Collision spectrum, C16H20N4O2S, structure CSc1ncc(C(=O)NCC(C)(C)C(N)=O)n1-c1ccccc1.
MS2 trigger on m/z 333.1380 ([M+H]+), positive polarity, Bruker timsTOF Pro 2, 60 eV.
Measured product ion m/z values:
m/z (Th),Intensity
116.050,13.5
117.058,11.0
144.045,7.7
150.038,7.3
158.048,9.6
173.072,7.2
174.025,23.2
175.033,100.0
202.022,37.2
203.028,39.6
217.044,8.3
230.039,15.2
Ion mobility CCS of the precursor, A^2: 179.2
